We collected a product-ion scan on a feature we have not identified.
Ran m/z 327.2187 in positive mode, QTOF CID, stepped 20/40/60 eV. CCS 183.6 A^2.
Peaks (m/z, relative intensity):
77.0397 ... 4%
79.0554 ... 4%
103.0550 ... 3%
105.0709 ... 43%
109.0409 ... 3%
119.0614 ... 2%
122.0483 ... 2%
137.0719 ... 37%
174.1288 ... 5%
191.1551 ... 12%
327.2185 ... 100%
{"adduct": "[M+H]+", "neutral_mass": "326.2107", "precursor_ion": "C19H27N4O+", "formula": "C19H26N4O", "rdbe": "9", "smiles": "Cc1cccc(CN2CCC(NC(=O)c3cn[nH]c3C(C)C)C2)c1"}
